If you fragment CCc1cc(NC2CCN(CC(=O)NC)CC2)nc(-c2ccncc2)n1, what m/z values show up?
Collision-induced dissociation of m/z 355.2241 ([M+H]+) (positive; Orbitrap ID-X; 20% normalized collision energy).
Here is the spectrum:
96.0808 11 C6H10N+
101.0710 5 C4H9N2O+
155.1180 26 C8H15N2O+
201.1140 2 C11H13N4+
253.1452 4 C15H17N4+
355.2244 100 C19H27N6O+
